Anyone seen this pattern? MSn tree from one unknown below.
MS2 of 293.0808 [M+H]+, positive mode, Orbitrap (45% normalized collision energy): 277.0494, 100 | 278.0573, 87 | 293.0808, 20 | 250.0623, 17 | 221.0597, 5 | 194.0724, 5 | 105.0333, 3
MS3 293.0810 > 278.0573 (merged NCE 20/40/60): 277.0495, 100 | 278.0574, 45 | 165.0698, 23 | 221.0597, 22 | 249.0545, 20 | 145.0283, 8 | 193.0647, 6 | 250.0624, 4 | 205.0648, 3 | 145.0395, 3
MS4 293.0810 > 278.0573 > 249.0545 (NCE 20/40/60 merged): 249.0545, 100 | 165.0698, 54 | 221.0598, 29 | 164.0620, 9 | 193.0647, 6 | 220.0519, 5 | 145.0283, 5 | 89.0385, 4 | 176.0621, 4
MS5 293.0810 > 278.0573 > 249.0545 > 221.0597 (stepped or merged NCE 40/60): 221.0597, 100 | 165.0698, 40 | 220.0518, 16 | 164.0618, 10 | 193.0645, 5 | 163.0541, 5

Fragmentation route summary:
C18H13O4+ -(CH3)-> C17H10O4+ -(CHO)-> C16H9O3+ -(CO)-> C15H9O2+
- Molecular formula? C18H12O4
- Which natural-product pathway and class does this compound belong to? Shikimates and Phenylpropanoids / Flavonoids / Flavonols
- Which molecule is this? Karanjin
- Enter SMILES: COc1c(-c2ccccc2)oc2c(ccc3occc32)c1=O
- Which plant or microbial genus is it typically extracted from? Pongamia
